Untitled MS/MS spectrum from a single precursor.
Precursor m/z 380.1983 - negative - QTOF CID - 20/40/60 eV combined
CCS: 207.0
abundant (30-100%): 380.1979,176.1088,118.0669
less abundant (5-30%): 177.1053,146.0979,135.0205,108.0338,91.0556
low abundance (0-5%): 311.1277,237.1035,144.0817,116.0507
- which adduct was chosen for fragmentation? [M-H]-
- MONOISOTOPIC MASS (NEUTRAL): 381.2052
- Report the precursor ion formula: C22H26N3O3-
- Identify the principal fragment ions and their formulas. 176.1088 C11H14NO-, 118.0669 C8H8N-, 108.0338 C5H4N2O-
- The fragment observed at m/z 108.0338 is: C5H4N2O-
- what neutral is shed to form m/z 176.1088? C11H12N2O2
- Determine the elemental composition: C22H27N3O3
- Count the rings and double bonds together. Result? 11
- Moieties: urea, benzene ring, pyridine
- Tentative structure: O=C(Nc1ccc(OC2CCCC2)nc1)N1CCCOC(c2ccccc2)C1
